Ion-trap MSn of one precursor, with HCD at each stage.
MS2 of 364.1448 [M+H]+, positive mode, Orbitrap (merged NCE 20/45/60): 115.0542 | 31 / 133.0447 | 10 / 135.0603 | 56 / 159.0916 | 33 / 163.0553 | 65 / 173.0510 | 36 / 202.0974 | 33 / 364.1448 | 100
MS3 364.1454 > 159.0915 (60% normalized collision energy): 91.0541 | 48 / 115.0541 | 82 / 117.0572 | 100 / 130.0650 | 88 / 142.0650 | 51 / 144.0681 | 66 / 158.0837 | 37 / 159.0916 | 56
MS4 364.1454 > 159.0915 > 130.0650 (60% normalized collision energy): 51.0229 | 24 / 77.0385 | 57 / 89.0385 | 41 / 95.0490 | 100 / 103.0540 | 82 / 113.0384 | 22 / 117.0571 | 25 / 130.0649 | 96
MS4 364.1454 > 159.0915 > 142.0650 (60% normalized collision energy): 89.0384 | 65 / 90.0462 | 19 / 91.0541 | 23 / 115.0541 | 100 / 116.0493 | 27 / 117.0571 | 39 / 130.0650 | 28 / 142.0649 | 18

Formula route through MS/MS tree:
C21H19FN3O2+ -(C11H8FNO2)-> C10H11N2+ -(CH3N)-> C9H8N+
C21H19FN3O2+ -(C11H8FNO2)-> C10H11N2+ -(H3N)-> C10H8N+
FORMULA	C21H18FN3O2
NAME	2-(4-fluorophenyl)-N-{4-[(4-methylpyrimidin-2-yl)oxy]phenyl}cyclopropane-1-carboxamide
SMILES	Cc1ccnc(Oc2ccc(NC(=O)C3CC3c3ccc(F)cc3)cc2)n1
